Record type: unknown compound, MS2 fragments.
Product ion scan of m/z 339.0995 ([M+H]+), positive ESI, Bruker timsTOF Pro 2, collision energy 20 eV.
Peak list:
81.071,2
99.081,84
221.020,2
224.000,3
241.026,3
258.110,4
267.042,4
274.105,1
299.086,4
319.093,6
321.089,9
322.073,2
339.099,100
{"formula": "C13H17F3N2O3S", "groups": "aniline nitrogen, sulfonamide, benzene ring, trifluoromethyl", "smiles": "CC(Nc1ccc(S(N)(=O)=O)c(C(F)(F)F)c1)C1CCCO1", "name": "4-{[1-(oxolan-2-yl)ethyl]amino}-2-(trifluoromethyl)benzene-1-sulfonamide"}
